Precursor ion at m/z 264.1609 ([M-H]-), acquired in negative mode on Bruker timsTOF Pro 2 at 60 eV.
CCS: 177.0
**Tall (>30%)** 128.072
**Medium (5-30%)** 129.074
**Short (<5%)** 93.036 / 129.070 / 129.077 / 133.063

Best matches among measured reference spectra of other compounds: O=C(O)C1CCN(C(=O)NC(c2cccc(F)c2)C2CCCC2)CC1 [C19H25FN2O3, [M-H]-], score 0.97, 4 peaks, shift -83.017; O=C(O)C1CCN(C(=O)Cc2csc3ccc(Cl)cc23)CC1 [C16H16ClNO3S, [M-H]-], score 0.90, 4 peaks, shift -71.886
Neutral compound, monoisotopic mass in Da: 265.1678
Candidate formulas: C15H23NO3 (+1.4 ppm), C13H25F2NS (+2.3 ppm), C12H24FNO4 (-2.9 ppm), C9H24N5O2P (+5.3 ppm); 8 CHNOPSFCl formulas within 10 ppm
Molecular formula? C15H23NO3
Exercise: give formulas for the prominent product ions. 128.072 C6H10NO2-
Loss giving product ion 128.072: C9H12O
Putative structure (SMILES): CC1CCC(=CC(=O)N2CCC(C(=O)O)CC2)CC1
